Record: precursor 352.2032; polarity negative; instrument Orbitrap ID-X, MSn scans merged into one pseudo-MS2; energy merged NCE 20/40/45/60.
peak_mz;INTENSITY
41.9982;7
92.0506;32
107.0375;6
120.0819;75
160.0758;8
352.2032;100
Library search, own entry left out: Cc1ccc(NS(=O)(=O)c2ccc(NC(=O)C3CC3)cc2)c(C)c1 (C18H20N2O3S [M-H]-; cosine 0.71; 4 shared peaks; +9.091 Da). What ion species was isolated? [M-H]-. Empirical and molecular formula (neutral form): C21H27N3O2. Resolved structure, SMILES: COc1ccccc1N1CCC(CNC(=O)c2cc3c([nH]2)CCCC3)C1.
